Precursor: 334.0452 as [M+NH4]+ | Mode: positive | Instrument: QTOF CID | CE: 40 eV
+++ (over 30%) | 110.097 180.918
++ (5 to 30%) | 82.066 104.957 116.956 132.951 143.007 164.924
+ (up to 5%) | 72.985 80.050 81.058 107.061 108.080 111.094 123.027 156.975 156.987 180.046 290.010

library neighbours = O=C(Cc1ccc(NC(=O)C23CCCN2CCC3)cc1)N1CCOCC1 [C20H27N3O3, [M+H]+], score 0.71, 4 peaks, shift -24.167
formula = C12H13ClN2O2S2
fragments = 180.918 C4H2ClO2S2+, 164.924 C4H2ClOS2+, 116.956 C4H2ClS+, 110.097 C7H12N+, 108.080 C7H10N+, 82.066 C5H8N+, 80.050 C5H6N+
smiles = O=S(=O)(c1ccc(Cl)s1)N(C1CC1)C1(C#N)CCC1
